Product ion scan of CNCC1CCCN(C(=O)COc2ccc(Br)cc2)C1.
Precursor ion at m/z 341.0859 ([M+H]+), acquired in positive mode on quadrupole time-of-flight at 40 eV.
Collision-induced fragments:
96.081 11
97.089 13
98.097 16
110.097 10
112.076 32
127.099 26
156.965 19
184.960 100
228.002 31
282.049 14
310.043 20
341.086 13
Collision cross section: 168.1
